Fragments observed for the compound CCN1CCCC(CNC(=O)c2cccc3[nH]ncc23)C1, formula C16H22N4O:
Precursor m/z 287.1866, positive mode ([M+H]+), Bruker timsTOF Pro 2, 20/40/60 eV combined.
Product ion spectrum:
72.081	0.03 = C4H10N+
90.034	0.14
117.045	0.40 = C7H5N2+
124.113	0.04 = C8H14N+
126.129	0.07 = C8H16N+
131.061	0.02
145.040	0.53 = C8H5N2O+
158.072	0.02 = C9H8N3+
287.187	1.00 = C16H23N4O+
